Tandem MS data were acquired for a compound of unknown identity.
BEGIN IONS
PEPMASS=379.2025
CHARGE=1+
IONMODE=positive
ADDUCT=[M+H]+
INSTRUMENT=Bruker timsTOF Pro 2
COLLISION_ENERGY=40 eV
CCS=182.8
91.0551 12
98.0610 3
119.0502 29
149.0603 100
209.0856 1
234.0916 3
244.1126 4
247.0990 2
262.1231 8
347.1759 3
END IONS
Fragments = 347.1759 C22H23N2O2+, 262.1231 C18H16NO+, 244.1126 C18H14N+, 234.0916 C16H12NO+, 149.0603 C9H9O2+, 119.0502 C8H7O+, 91.0551 C7H7+
Neutral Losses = CH4O (methanol) to 347.1759
Formula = C23H26N2O3
Smiles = c1ccc(C(=O)N2CC(CCN3CCCC3=O)c3ccccc32)c(COC)c1
